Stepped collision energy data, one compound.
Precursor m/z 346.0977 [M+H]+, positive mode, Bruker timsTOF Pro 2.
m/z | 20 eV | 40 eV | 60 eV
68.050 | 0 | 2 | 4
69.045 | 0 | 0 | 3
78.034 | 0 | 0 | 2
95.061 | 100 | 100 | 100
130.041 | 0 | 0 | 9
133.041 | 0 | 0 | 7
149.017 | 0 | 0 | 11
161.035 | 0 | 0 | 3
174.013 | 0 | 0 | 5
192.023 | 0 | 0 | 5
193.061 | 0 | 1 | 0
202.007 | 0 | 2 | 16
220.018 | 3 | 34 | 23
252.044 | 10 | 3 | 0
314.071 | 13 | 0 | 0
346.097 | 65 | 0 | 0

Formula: C15H15N5O3S
Smiles: COC(=O)c1cc(C)nc2nc(SCCc3cn[nH]c3)[nH]c(=O)c12
